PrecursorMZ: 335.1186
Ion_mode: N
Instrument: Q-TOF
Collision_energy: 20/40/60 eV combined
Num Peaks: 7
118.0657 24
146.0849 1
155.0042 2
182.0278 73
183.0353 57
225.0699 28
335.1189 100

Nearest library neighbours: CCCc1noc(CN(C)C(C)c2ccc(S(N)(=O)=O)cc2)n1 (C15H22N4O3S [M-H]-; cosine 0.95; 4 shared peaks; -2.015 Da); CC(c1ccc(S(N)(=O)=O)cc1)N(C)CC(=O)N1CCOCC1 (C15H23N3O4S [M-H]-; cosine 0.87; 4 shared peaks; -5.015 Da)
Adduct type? [M-H]-
Formula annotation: C15H20N4O3S
Rings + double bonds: 8
Which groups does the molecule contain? tertiary amine, sulfonamide, benzene ring
Deduced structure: CC(c1ccc(S(N)(=O)=O)cc1)N(C)Cc1nc(C2CC2)no1
